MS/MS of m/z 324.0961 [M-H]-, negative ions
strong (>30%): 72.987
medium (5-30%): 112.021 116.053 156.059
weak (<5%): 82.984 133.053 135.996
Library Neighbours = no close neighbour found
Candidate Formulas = C13H19N5OS2 (+0.8 ppm), C9H20Cl2F3N5 (-4.3 ppm), C15H20ClN3OS (+5.6 ppm), C11H10F3N9 (+6.9 ppm); 58 CHNOPSFCl formulas within 10 ppm
Formula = C13H19N5OS2
Fragments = 156.059 C6H10N3S-
Groups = urea, thiazole
Name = 1-(5-tert-butyl-1,3,4-thiadiazol-2-yl)-3-[(5-ethyl-1,3-thiazol-2-yl)methyl]urea
Smiles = n1nc(NC(=O)NCc2ncc(CC)s2)sc1C(C)(C)C
Instrument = Bruker timsTOF Pro 2
Collision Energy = 60 eV
Ccs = 185.5
